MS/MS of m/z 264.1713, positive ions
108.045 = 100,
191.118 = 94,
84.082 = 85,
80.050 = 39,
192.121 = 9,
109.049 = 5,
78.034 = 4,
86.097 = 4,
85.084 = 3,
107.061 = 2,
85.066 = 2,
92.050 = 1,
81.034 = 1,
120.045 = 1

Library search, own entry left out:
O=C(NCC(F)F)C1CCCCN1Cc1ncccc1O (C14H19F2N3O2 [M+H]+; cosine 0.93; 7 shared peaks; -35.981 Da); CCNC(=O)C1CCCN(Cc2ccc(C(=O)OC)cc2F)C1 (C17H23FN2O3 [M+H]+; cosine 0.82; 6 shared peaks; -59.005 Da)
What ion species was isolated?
[M+H]+
Give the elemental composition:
C14H21N3O2
2D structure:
CCC(C)C(=O)NCc1ccc(C(=O)N(C)C)nc1
Instrument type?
Bruker timsTOF Pro 2
Collision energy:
40 eV
Collision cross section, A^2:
167.5
